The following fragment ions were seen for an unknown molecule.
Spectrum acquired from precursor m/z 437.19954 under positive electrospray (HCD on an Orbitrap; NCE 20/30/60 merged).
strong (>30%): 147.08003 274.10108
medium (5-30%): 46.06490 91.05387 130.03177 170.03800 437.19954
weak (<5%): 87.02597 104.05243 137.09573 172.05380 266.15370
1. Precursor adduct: [M+H]+
2. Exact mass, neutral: 436.1933
3. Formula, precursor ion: C24H29N4O2S+
4. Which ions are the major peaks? 274.10108 C14H16N3OS+; 266.15370 C18H20NO+; 170.03800 C6H8N3OS+; 147.08003 C10H11O+; 91.05387 C7H7+
5. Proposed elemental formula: C24H28N4O2S
6. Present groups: amide; aniline nitrogen; thioether; benzene ring
7. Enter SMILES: CC(C)c1ccc(C(=O)NC(Cc2ccccc2)c2nnc(N3CCSCC3)o2)cc1
